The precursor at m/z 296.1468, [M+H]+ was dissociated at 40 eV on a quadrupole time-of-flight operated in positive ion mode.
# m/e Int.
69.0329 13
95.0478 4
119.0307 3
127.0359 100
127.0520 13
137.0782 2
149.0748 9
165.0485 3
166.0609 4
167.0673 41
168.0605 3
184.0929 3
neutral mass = 295.1384
precursor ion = C16H20F2NO2+
fragments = 167.0673 C10H9F2+, 127.0359 C7H5F2+, 69.0329 C4H5O+
formula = C16H19F2NO2
rdbe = 7
groups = amide, benzene ring, aryl fluoride
smiles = O=C(CC1CCOC1)NC(c1cc(F)ccc1F)C1CC1
